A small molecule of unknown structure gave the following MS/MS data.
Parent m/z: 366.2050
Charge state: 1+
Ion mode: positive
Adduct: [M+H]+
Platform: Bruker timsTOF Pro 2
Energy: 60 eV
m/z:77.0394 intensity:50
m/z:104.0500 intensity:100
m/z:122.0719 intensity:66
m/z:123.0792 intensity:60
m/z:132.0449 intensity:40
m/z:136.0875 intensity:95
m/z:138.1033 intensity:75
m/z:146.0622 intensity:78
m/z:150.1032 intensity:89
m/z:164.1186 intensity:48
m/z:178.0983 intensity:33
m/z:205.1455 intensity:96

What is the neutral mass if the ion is [M+H]+? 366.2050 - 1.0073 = 365.1977 Da.
Accurate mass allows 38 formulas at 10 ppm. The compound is C19H23N7O (+3.6 ppm, 12 rings plus double bonds).
Fragments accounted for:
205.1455 C11H17N4+, loss of C8H7N3O
150.1032 C8H12N3+, loss of C11H12N4O
138.1033 C7H12N3+, loss of C12H12N4O
136.0875 C7H10N3+, loss of C12H14N4O
122.0719 C6H8N3+, loss of C13H16N4O
Product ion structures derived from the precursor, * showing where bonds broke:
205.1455 *N1CCCC1c1nnc2n1CCCCC2
150.1032 *C(*)c1nnc2n1CCCCC2
138.1033 *c1nnc2n1CCCCC2
136.0875 *c1nnc2n1CCCCC2
The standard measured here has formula C19H23N7O and structure O=C(Cn1nnc2ccccc21)N1CCCC1c1nnc2n1CCCCC2.
